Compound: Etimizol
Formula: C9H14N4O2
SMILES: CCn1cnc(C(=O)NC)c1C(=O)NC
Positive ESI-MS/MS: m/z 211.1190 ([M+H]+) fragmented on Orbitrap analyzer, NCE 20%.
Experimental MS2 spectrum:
211.1196/0.26 C9H15N4O2+
193.1089/0.23 C9H13N4O+
180.0771/1.00 C8H10N3O2+
166.0979/0.10
